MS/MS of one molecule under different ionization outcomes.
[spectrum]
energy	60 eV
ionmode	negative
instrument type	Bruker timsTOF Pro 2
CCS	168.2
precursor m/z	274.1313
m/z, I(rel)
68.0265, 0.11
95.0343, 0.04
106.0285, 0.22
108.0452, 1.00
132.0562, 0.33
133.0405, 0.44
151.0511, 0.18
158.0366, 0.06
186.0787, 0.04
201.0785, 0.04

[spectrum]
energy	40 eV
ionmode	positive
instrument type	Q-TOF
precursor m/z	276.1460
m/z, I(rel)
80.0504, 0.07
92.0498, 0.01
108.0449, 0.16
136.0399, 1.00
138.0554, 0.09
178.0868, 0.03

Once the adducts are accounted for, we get 275.1386 from 274.1313 as [M-H]-; 275.1387 from 276.1460 as [M+H]+.
Elemental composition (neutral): C13H17N5O2. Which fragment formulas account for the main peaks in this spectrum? from the [M-H]- precursor, 151.0511 C7H7N2O2-, 133.0405 C7H5N2O-, 108.0452 C6H6NO-, 106.0285 C6H4NO-, 68.0265 C2H2N3-. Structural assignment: CCCOc1nc(C)ccc1C(=O)NCc1nnc[nH]1. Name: 6-methyl-2-propoxy-N-[(4H-1,2,4-triazol-3-yl)methyl]pyridine-3-carboxamide.
